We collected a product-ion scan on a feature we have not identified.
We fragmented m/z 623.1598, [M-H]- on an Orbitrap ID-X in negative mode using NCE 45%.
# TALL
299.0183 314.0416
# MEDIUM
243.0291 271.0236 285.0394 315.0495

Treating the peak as [M-H]- leaves a neutral of 623.1598 + 1.0073 = 624.1671 Da.
532 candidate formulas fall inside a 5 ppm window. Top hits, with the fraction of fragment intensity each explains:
C33H29Cl2F3N4O 0.0 ppm, 100%
C25H32N6O9S2 -0.2 ppm, 100%
C36H24F4N2O4 -0.2 ppm, 100%
C28H32O16 -3.1 ppm, 100%
Equal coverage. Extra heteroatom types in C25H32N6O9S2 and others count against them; C28H32O16 stands (-3.1 ppm, RDBE 13).
Can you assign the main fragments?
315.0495 C16H11O7-, loss of C12H20O9
314.0416 C16H10O7-, loss of C12H21O9
299.0183 C15H7O7-, loss of C13H24O9
285.0394 C15H9O6-, loss of C13H22O10
271.0236 C14H7O6-, loss of C14H24O10
Which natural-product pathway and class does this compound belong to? Shikimates and Phenylpropanoids; Flavonoids
Reported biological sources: Calendula officinalis, Zea mays
The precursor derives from Isorhamnetin 3-neohesperidoside (C28H32O16), SMILES COc1cc(-c2oc3cc(O)cc(O)c3c(=O)c2OC2OC(CO)C(O)C(O)C2OC2OC(C)C(O)C(O)C2O)ccc1O.
